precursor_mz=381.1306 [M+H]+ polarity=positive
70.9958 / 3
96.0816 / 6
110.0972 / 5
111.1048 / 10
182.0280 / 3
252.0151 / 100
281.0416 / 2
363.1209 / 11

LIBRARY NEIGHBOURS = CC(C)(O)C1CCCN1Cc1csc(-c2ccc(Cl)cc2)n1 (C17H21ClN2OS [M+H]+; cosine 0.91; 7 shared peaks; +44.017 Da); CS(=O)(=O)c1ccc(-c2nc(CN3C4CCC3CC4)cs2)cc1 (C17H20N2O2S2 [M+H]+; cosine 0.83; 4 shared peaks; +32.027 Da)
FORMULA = C18H24N2O3S2
NEUTRAL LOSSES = H2O (water) to 363.1209
SMILES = CC(C)(O)C1CCCN1Cc1csc(-c2ccc(S(C)(=O)=O)cc2)n1
INSTRUMENT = Bruker timsTOF Pro 2
COLLISION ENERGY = 40 eV
CCS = 197.1
